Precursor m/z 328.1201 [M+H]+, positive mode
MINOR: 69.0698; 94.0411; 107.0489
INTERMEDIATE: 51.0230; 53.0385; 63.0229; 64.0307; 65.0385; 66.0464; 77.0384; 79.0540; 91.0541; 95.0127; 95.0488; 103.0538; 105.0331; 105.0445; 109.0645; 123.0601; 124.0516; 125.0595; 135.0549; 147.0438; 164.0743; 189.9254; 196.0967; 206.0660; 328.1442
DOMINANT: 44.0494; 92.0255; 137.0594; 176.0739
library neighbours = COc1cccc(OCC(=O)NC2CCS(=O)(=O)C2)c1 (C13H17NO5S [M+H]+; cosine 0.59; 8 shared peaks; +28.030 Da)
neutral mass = 327.1140
formula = C15H21NO5S
precursor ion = C15H22NO5S+
smiles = COc1ccc(OCC(=O)N(C)C2(C)CCS(=O)(=O)C2)cc1
instrument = Orbitrap ID-X, MSn scans merged into one pseudo-MS2
collision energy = NCE 20/30/40/60 merged
